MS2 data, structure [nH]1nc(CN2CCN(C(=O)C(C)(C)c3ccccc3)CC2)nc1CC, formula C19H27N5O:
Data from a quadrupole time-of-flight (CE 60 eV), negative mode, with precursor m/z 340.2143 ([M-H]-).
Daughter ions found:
ms2 = [(94.041, 16.9), (95.049, 5.8), (109.065, 100.0), (121.054, 5.3), (122.072, 5.9), (149.084, 20.5)]
CCS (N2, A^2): 186.2
